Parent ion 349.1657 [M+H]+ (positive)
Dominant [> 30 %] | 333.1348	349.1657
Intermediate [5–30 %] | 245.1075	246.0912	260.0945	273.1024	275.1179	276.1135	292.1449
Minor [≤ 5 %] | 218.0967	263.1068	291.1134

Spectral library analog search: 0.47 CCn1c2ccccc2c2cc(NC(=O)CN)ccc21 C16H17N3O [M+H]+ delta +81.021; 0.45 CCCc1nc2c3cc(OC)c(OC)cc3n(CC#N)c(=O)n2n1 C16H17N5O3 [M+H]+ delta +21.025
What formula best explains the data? C20H20N4O2
Functional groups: amide; phenol; benzene ring; pyridine
In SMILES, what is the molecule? CCc1c(-c2ccc(C(=O)NC)nc2)cnc(N)c1-c1ccc(O)cc1
Which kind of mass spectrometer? Orbitrap ID-X
Collision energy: merged NCE 20/60
